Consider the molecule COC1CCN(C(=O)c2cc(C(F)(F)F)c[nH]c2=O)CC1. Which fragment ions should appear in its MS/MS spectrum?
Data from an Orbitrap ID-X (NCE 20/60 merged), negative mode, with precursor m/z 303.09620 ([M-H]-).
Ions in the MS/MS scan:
small [≤ 5 %]:
176.03256,175.02434,161.00877,140.01476,41.99807 [CNO-]
medium [5–30 %]:
271.06946 [C12H10F3N2O2-],256.07851 [C12H12F2NO3-],236.07208,188.07107 [C11H10NO2-],162.01660,142.01035,133.01388 [C5H2F3N-],114.99959
large [> 30 %]:
303.09620 [C13H14F3N2O3-]
